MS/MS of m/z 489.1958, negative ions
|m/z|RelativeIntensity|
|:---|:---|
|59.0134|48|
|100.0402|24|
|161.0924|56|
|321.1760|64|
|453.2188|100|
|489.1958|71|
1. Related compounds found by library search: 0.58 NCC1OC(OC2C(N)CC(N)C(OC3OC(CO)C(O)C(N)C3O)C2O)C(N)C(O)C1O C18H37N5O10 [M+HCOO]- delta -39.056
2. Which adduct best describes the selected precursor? [M+Cl]-
3. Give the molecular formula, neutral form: C17H34N4O10
4. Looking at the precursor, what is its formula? C17H34ClN4O10-
5. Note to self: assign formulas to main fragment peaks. 453.2188 C17H33N4O10-; 321.1760 C12H25N4O6-; 161.0924 C6H13N2O3-; 100.0402 C4H6NO2-; 59.0134 C2H3O2-
6. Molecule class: Carbohydrates and carbohydrate conjugates
7. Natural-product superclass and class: Carbohydrates > Polyols > Amino cyclitols
8. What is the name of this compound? ribostamycin
9. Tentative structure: NCC1OC(OC2C(N)CC(N)C(O)C2OC2OC(CO)C(O)C2O)C(N)C(O)C1O
10. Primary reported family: Streptomycetaceae
11. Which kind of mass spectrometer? Orbitrap ID-X, MSn scans merged into one pseudo-MS2
12. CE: NCE 20/30/40/60 merged
